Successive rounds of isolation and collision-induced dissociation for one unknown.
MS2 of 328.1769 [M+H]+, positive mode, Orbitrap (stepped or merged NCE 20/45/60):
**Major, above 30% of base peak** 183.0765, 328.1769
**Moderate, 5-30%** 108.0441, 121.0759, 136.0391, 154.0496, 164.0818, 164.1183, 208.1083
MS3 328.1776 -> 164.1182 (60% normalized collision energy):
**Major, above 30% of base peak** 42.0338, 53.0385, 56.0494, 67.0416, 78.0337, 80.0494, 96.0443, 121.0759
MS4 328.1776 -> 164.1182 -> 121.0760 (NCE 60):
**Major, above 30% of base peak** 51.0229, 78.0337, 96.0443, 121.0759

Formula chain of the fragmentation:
C17H22N5O2+ -(C8H8N2O2)-> C9H14N3+ -(C2H5N)-> C7H9N2+
FORMULA: C17H21N5O2
SMILES: C(=O)(c1c(C)c(C)nn(C)c1=O)N1CCN(c2ccccn2)CC1
